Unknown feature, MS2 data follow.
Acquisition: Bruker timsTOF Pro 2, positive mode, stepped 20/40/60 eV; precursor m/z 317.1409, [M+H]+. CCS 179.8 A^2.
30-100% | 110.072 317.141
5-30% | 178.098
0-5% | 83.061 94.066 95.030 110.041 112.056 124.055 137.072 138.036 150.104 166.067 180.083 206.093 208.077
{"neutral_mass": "316.1336", "precursor_ion": "C16H18FN4O2+", "fragments": "166.067 C9H9FNO+", "formula": "C16H17FN4O2", "rdbe": "10", "groups": "amide; lactam; benzene ring; pyrazole; aryl fluoride", "smiles": "Cn1cc(N2CC(C(=O)Nc3cccc(F)c3)CCC2=O)cn1"}
